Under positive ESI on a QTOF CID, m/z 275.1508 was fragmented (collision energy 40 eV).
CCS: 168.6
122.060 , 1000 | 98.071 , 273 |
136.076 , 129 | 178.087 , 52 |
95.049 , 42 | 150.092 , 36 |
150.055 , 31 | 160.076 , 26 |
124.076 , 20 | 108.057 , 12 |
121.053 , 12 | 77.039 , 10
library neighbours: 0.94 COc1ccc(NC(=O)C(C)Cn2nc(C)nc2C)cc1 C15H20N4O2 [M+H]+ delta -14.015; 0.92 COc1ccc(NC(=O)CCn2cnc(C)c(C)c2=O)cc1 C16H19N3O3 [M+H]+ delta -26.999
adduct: [M+H]+
formula: C14H18N4O2
name: 3-(3,5-dimethyl-1H-1,2,4-triazol-1-yl)-N-(4-methoxyphenyl)propanamide
smiles: c1(C)nc(C)n(CCC(=O)Nc2ccc(OC)cc2)n1
